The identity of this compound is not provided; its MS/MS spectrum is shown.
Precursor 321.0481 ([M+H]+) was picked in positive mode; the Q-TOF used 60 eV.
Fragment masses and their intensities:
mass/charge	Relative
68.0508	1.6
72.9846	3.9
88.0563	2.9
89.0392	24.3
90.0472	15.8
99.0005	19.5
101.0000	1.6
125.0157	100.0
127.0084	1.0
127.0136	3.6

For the [M+H]+ case the neutral comes to 321.0481 - 1.0073 = 320.0408 Da.
Taking C12H14ClFN2O3S from the 99 candidates at 10 ppm (+3.3 ppm error, RDBE 6).
Candidate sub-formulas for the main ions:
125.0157 C7H6Cl+, loss of C5H9FN2O3S; chlorobenzyl
90.0472 C4H7FO+, loss of C8H8ClN2O2S
89.0392 C4H6FO+, loss of C8H9ClN2O2S
Bond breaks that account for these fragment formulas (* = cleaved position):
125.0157 *c1cccc(Cl)c1C
Annotation: Cc1c(Cl)cccc1S(=O)(=O)N1CC(F)CC1C(N)=O, C12H14ClFN2O3S
